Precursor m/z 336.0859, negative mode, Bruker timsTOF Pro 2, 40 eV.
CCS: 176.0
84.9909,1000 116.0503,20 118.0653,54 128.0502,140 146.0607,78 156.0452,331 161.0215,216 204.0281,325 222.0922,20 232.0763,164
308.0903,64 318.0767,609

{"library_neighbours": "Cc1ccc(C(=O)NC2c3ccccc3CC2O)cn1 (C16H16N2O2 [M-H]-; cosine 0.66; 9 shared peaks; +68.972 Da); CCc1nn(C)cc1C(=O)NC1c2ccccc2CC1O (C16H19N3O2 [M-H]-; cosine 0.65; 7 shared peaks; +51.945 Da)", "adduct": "[M-H]-", "candidate_formulas": "C12H12FN7O4 (-0.9 ppm), C17H14F3NO3 (+1.8 ppm), C17H20ClNO2S (+8.5 ppm), C16H20NO3PS (+9.0 ppm); 82 CHNOPSFCl formulas within 10 ppm", "formula": "C17H14F3NO3", "precursor_ion": "C17H13F3NO3-", "smiles": "c1ccc2c(c1)C(NC(=O)c1ccc(OC(F)(F)F)cc1)C(O)C2"}
